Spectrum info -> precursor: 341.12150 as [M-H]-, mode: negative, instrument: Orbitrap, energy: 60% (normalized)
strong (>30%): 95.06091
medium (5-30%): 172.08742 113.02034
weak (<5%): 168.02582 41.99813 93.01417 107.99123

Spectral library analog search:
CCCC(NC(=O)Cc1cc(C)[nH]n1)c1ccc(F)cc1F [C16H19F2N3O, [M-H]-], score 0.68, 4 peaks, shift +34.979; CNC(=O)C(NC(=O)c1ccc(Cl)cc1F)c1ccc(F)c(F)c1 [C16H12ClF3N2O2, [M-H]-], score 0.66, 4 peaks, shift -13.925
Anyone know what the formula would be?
C18H16F2N4O
Chemical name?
N-[(3,5-DIFLUOROPHENYL)METHYL]-6-(3,5-DIMETHYL-1H-PYRAZOL-1-YL)PYRIDINE-3-CARBOXAMIDE
In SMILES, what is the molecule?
Cc1cc(C)n(-c2ccc(C(=O)NCc3cc(F)cc(F)c3)cn2)n1
